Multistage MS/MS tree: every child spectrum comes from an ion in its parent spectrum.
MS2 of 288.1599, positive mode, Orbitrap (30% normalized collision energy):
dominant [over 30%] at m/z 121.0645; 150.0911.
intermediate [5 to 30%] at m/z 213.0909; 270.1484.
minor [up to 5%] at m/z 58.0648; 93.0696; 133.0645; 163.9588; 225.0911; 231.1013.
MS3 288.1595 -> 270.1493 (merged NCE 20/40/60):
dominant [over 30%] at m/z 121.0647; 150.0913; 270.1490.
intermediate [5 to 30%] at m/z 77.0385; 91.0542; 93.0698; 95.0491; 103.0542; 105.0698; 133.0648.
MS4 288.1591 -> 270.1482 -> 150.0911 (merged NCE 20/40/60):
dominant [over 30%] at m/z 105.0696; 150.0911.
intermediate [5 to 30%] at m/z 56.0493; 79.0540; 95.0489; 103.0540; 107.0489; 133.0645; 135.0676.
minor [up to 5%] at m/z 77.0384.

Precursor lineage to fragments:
C17H22NO3+ -(H2O)-> C17H20NO2+ -(C8H8O)-> C9H12NO+
1. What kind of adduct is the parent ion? [M+H]+
2. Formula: C17H21NO3
3. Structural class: Benzenoids > Benzene and substituted derivatives > Phenethylamines
4. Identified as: ritodrine
5. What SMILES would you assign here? CC(NCCc1ccc(O)cc1)C(O)c1ccc(O)cc1
